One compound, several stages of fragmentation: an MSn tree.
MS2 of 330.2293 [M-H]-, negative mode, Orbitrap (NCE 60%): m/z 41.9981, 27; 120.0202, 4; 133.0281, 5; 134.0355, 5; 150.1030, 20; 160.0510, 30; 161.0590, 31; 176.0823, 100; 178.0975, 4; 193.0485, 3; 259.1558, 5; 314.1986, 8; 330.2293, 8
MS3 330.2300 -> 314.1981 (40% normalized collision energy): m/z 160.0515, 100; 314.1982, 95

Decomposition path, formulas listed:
C18H28N5O- -(CH4)-> C17H24N5O-
{"formula": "C18H29N5O", "smiles": "CC(C)(C)c1ncc(NC(=O)N2CCCC(N3CCCC3)C2)cn1"}
